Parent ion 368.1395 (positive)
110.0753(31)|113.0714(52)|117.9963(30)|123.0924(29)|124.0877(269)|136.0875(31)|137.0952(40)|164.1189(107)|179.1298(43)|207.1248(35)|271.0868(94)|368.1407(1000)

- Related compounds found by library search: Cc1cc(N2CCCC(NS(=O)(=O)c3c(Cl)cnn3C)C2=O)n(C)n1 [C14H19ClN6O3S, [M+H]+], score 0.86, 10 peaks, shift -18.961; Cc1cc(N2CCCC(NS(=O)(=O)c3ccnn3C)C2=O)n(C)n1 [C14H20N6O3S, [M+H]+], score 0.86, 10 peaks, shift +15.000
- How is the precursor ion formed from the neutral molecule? [M+H]+
- Exact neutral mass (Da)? 367.1314
- Proposed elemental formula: C15H21N5O4S
- Structure, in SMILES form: o1nc(C)c(S(=O)(=O)NC2CCCN(c3cc(C)nn3C)C2=O)c1C
- MS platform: Bruker timsTOF Pro 2
- Which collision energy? 20/40/60 eV combined
- CCS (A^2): 184.0
